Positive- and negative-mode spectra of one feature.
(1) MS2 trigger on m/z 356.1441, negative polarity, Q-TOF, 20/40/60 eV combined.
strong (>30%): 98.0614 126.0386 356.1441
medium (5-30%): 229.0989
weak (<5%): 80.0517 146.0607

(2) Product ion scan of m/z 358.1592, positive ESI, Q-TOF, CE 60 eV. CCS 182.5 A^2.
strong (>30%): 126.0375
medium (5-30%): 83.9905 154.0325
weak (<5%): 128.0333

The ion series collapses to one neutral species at 357.1514 from 356.1441 as [M-H]-, 357.1519 from 358.1592 as [M+H]+.
Formula	C19H23N3O2S
Fragments	from the [M-H]- precursor, 229.0989 C13H13N2O2-; 146.0607 C9H8NO-; 126.0386 C6H8NS-; 98.0614 C5H8NO-
Smiles	CCCc1ncc(C(=O)Nc2ccc(CN(C(C)=O)C3CC3)cc2)s1
